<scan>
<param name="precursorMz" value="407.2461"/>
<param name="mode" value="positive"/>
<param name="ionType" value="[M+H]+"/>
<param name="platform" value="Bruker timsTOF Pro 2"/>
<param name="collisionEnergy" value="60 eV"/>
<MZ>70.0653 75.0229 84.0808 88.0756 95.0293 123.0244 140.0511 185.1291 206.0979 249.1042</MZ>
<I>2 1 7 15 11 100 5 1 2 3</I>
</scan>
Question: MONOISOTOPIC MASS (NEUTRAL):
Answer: 406.2380
Question: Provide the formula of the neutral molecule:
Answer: C21H31FN4O3
Question: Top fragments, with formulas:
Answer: 249.1042 C13H14FN2O2+, 140.0511 C7H7FNO+, 123.0244 C7H4FO+, 95.0293 C6H4F+, 88.0756 C4H10NO+, 84.0808 C5H10N+
Question: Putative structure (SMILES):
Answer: CC(C)(CNC(=O)N1CCC(NC(=O)c2ccc(F)cc2)CC1)N1CCOCC1
